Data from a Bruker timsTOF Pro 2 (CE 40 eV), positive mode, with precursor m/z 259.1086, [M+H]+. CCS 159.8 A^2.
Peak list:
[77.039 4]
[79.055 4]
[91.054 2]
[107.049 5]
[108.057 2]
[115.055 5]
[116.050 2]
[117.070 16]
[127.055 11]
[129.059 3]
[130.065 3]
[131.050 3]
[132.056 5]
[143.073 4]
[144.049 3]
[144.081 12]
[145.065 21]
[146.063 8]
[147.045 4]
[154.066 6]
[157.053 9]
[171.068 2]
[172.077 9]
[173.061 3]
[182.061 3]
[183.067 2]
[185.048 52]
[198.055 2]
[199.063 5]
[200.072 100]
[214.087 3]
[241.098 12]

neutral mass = 258.1004
precursor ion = C14H15N2O3+
fragments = 241.098 C14H13N2O2+; 200.072 C12H10NO2+; 185.048 C11H7NO2+; 172.077 C11H10NO+; 144.081 C10H10N+
neutral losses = H2O (water) to 241.098
diagnostic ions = 77.039 = phenyl
formula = C14H14N2O3
rdbe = 9
groups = amide, phenol, benzene ring, pyridine
smiles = c1(Oc2cccc(O)c2C)ccnc(C(=O)NC)c1
